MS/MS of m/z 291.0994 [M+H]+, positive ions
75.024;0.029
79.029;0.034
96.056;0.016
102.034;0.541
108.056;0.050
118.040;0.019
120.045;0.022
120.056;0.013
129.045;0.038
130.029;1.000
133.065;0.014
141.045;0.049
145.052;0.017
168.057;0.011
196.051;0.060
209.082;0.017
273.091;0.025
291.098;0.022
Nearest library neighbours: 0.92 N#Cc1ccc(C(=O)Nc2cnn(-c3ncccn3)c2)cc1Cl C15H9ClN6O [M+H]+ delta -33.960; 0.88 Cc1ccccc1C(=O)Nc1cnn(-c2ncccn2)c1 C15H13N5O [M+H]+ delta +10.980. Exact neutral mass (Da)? 290.0916. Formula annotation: C15H10N6O. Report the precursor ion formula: C15H11N6O+. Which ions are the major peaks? 196.051 C11H6N3O+, 130.029 C8H4NO+, 102.034 C7H4N+. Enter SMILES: N#Cc1ccc(C(=O)Nc2cnn(-c3ncccn3)c2)cc1. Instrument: Bruker timsTOF Pro 2. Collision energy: 40 eV. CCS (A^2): 171.6.
